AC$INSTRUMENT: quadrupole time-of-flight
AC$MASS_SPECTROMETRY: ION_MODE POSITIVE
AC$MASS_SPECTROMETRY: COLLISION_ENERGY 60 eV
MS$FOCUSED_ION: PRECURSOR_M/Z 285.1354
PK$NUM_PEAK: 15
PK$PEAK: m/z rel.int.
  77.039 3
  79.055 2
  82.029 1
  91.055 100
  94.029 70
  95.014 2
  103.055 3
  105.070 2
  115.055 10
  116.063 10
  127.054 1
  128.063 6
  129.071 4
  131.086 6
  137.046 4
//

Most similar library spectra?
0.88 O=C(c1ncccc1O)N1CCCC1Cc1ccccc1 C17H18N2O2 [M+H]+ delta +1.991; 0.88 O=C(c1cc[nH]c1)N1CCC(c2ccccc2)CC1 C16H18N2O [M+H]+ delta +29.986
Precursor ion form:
[M+H]+
Formula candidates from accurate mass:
C15H16N4O2 (+2.8 ppm), C11H21FO7 (+3.5 ppm), C11H24O6S (-4.3 ppm), C8H13FN10O (+8.2 ppm); 26 CHNOPSFCl formulas within 10 ppm
What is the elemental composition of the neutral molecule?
C15H16N4O2
Fingerprint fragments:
91.055 = benzyl/tropylium, 77.039 = phenyl
SMILES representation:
OC(CCc1ccccc1)Cn1nnc(-c2ccco2)n1
What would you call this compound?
1-[5-(furan-2-yl)-2H-1,2,3,4-tetrazol-2-yl]-4-phenylbutan-2-ol
